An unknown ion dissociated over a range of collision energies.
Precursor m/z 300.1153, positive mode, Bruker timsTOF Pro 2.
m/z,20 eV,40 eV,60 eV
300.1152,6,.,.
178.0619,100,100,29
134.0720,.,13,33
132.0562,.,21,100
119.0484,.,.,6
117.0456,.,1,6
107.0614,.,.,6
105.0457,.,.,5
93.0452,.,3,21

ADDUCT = [M+H]+
FRAGMENTS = 178.0619 C8H8N3O2+
FORMULA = C16H14FN3O2
SMILES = CC(OC(=O)c1cnc2c(c1)ncn2C)c1ccccc1F
